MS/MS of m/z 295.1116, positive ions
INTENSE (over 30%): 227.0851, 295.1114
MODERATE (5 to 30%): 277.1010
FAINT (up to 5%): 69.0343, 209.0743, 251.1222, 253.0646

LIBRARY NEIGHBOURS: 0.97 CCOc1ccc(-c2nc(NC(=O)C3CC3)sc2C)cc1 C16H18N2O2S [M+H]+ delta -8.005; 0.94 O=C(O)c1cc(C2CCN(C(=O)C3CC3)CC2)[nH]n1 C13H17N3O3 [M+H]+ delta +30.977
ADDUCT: [M+H]+
NEUTRAL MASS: 294.1038
FORMULA: C14H18N2O3S
FRAGMENTS: 277.1010 C14H17N2O2S+, 227.0851 C10H15N2O2S+, 209.0743 C10H13N2OS+, 69.0343 C4H5O+
NEUTRAL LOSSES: H2O (water) to 277.1010
SMILES: c1(C)nc(C2CCN(C(=O)C3CC3)CC2)sc1C(=O)O
INSTRUMENT: Bruker timsTOF Pro 2
COLLISION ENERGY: 20 eV
CCS: 164.0
